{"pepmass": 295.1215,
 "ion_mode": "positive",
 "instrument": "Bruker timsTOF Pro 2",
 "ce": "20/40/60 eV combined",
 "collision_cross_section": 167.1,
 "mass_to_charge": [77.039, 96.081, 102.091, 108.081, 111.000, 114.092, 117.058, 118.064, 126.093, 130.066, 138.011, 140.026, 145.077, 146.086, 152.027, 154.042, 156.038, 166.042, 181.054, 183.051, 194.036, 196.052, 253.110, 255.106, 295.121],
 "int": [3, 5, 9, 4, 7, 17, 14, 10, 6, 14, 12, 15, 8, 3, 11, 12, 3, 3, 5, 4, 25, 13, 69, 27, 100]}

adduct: [M+H]+
formula: C15H19ClN2O2
smiles: CC1(CNC2CC(=O)N(c3ccccc3Cl)C2)COC1
